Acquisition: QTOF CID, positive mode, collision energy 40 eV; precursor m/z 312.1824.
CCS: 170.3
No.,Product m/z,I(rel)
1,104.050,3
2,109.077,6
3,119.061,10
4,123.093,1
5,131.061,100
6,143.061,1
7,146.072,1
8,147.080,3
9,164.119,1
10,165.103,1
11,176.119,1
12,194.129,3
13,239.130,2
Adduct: [M+H]+
Formula: C17H21N5O
Smiles: CCn1ccnc1C1OCCC1NCc1cccc2nccn12
